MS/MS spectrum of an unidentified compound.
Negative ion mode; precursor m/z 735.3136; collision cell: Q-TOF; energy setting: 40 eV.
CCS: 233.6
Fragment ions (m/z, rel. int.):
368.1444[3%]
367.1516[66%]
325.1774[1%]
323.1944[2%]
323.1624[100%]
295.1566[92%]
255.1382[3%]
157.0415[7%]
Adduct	[2M-H]-
Formula	C18H20N6O3
Groups	carboxylic acid, amide, benzene ring, pyrazole
Smiles	Cn1nc(C(C)(C)C)cc1C(=O)Nc1cccc(-n2cc(C(=O)O)nn2)c1
Name	1-[3-(3-tert-butyl-1-methyl-1H-pyrazole-5-amido)phenyl]-1H-1,2,3-triazole-4-carboxylic acid
